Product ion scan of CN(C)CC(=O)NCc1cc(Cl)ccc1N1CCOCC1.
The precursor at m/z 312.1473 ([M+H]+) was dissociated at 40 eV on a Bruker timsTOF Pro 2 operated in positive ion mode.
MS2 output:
{(117.0580,9) = C8H7N+, (131.0739,6) = C9H9N+, (144.0819,12) = C10H10N+, (145.0887,13) = C10H11N+, (152.0271,23) = C8H7ClN+, (154.0426,18) = C8H9ClN+, (166.0432,5) = C9H9ClN+, (167.0502,11), (168.0575,9) = C9H11ClN+, (180.0580,40) = C10H11ClN+, (182.0738,54) = C10H13ClN+, (210.0688,100) = C11H13ClNO+}
Ion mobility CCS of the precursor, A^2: 172.6
